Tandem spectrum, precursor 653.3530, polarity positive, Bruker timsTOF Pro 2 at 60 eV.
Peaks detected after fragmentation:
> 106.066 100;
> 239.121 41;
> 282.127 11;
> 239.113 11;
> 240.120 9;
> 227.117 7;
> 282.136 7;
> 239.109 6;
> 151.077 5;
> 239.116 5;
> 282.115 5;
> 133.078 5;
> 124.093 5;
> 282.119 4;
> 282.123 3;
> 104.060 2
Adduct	[2M+H]+
Formula	C18H22N4O2
Fragments	239.116 C15H15N2O+; 227.117 C14H15N2O+; 106.066 C7H8N+
Smiles	CCNC(=O)NCc1ccc(NC(=O)CCc2cccnc2)cc1
